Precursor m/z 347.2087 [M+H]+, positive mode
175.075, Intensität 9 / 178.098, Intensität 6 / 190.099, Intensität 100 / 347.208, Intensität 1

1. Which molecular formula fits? C18H26N4O3
2. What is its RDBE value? 8
3. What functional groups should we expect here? amide; pyridine; pyrazole
4. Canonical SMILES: Cc1nc2c(c(C)c1CNC(=O)COC1CCCCC1)c(=O)[nH]n2C
5. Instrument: Bruker timsTOF Pro 2
6. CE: 40 eV
7. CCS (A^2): 192.1
